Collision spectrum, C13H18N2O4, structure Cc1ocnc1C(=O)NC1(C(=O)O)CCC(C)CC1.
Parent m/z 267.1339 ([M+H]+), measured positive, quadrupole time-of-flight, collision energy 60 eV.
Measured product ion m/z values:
m/z 67.055 3, 68.013 27, 95.086 7, 110.024 100.
Ion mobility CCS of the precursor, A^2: 156.3
